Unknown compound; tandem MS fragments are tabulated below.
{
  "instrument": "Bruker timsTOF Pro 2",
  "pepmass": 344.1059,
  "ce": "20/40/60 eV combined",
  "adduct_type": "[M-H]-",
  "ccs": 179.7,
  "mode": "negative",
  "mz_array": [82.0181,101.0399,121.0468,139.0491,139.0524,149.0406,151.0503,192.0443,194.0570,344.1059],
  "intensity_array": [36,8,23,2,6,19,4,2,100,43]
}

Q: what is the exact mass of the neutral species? 345.1125. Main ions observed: 194.0570 C8H8N3O3-; 149.0406 C9H6FO-; 121.0468 C8H6F-. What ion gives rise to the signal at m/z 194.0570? C8H8N3O3-. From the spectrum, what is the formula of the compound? C17H16FN3O4. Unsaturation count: 11. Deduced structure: c1cc2oc(C(=O)NC3COCC3Oc3cn[nH]c3)c(C)c2cc1F.
